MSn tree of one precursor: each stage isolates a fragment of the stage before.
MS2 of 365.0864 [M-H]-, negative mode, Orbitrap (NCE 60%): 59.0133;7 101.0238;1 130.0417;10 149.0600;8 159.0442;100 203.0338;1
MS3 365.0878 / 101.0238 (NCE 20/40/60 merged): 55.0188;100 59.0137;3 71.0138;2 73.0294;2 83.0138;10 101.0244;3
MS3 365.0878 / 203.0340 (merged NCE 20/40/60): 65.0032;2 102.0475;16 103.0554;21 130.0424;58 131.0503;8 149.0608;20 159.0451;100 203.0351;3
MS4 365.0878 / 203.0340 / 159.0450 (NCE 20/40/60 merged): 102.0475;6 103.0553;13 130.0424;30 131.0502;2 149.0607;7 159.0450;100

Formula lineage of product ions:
C17H17O9-, minus C13H12O6 gives C4H5O3-
C17H17O9-, minus C6H10O5 gives C11H7O4-, minus CO2 gives C10H7O2-
1. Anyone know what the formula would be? C17H18O9
2. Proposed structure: c1coc2cc(OC3OC(CO)C(O)C(O)C3O)c(C=CC(=O)O)cc12
3. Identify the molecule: Psoralenoside
